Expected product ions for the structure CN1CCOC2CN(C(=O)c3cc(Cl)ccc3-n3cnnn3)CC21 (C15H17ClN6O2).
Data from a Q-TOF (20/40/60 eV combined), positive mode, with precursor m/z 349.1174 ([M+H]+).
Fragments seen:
• 123.995 85% "C6H3ClN+"
• 151.006 19%
• 179.002 100%
• 185.059 17%
• 220.028 35%
• 246.044 80%
• 321.112 20%
• 349.118 27% "C15H18ClN6O2+"
